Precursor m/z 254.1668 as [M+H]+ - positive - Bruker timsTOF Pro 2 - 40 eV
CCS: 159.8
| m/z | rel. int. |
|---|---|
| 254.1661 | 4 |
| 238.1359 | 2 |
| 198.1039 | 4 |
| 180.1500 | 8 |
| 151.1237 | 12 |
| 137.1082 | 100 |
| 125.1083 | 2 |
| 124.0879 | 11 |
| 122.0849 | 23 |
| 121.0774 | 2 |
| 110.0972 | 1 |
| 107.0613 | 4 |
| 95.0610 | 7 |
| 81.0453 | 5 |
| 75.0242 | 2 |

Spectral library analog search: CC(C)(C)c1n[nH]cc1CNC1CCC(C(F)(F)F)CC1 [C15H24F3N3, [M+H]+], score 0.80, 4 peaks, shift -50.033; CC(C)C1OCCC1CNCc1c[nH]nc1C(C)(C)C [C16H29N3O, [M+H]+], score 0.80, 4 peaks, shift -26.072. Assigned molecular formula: C13H20FN3O. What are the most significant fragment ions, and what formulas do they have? 198.1039 C9H13FN3O+; 180.1500 C10H18N3+; 81.0453 C4H5N2+. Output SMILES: c1(C(C)(C)C)cc2n(n1)CCN(C(=O)CCF)C2. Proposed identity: 1-{2-tert-butyl-4H,5H,6H,7H-pyrazolo[1,5-a]pyrazin-5-yl}-3-fluoropropan-1-one.
